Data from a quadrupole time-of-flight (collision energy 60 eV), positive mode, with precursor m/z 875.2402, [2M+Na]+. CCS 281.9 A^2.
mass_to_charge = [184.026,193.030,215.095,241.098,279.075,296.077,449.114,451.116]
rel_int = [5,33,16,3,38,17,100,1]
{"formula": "C22H22N2O5S", "fragments": "449.114 C22H22N2NaO5S+, 193.030 C8H10NaO2S+", "rdbe": "13", "groups": "sulfone; benzene ring", "smiles": "Cc1ccc(S(=O)(=O)C2(c3nc(-c4ccc5c(c4)OCO5)no3)CCCC2)cc1C"}
